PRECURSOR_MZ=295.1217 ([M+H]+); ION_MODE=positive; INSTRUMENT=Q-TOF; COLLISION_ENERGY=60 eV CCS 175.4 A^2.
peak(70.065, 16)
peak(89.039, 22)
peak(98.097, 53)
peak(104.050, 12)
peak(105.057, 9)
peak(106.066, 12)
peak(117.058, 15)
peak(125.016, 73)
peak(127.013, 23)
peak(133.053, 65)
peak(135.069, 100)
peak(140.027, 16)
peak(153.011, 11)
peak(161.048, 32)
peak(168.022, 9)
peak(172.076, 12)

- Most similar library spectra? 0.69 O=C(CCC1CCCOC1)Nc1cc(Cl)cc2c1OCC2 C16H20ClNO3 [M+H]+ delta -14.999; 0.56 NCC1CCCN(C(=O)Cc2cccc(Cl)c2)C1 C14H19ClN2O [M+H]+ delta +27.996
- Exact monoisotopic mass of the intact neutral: 294.1135
- Formula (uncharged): C15H19ClN2O2
- Major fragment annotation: 140.027 C7H7ClN+; 125.016 C7H6Cl+; 117.058 C8H7N+; 106.066 C7H8N+; 104.050 C7H6N+; 98.097 C6H12N+; 89.039 C7H5+; 70.065 C4H8N+
- how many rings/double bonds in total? 7
- Output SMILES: CC1NCCCC1C(=O)Nc1cc(Cl)cc2c1OCC2
